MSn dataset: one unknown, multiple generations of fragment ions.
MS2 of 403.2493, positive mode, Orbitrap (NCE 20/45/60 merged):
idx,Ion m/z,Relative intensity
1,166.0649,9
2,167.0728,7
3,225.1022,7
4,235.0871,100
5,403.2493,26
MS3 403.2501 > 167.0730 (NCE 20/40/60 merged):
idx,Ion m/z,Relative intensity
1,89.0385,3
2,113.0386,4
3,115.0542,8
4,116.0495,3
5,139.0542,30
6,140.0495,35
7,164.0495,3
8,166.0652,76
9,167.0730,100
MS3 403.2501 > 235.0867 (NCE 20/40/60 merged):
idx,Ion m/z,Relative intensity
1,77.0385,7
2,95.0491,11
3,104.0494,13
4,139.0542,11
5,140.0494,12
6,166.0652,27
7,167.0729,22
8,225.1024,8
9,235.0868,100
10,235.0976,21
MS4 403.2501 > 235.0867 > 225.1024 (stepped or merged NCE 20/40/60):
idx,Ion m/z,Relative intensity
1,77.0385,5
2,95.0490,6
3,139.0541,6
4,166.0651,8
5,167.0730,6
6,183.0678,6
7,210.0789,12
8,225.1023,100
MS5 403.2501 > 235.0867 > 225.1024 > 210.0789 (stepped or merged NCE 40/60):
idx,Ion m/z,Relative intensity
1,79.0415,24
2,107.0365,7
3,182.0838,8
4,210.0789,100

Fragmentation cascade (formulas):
C25H31N4O+ -(C10H20N2)-> C15H11N2O+
{"adduct": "[M+H]+", "formula": "C25H30N4O", "smiles": "Cc1nc2cc(C(=O)N3CCCC(C4CCCNC4)C3)ccc2n1-c1ccccc1"}
